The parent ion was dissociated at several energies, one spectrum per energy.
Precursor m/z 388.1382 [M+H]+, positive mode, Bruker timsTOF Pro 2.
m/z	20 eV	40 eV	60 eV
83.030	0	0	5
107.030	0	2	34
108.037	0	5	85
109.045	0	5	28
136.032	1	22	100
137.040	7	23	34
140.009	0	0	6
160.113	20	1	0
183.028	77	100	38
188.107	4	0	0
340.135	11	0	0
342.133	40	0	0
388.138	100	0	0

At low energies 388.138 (C21H23FNO3S+) dominates the spectrum; 136.032 (C8H5FO+) does so at high energies.
{"formula": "C21H22FNO3S", "smiles": "CSCc1cc(C(=O)N2CCC(C(=O)O)(c3ccccc3)CC2)ccc1F"}
